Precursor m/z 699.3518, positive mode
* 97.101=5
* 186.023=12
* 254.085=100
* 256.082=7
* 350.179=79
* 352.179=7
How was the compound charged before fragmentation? [2M+H]+
Provide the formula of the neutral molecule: C19H27NO3S
Annotated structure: O=S(=O)(c1ccc(C(=O)NC2(C)CCCCC2)cc1)C1CCCC1
Best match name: 4-(cyclopentanesulfonyl)-N-(1-methylcyclohexyl)benzamide
Instrument: Bruker timsTOF Pro 2
Which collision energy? 20/40/60 eV combined
CCS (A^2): 272.1
